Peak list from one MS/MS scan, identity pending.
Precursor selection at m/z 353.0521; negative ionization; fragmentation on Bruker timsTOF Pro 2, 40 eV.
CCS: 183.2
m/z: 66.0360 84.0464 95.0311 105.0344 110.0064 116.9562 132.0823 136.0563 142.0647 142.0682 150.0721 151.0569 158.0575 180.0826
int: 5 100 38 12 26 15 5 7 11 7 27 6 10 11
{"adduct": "[M-H]-", "fragments": "150.0721 C9H9FN-, 116.9562 C4H2ClS-, 110.0064 C5H4NS-, 95.0311 C6H4F-, 84.0464 C4H6NO-", "formula": "C16H16ClFN2O2S", "rdbe": "9", "groups": "urea, benzene ring, morpholine, thiophene, aryl fluoride, aryl chloride", "smiles": "O1CCN(C(=O)NCc2ccc(Cl)s2)CC1c1ccccc1F"}
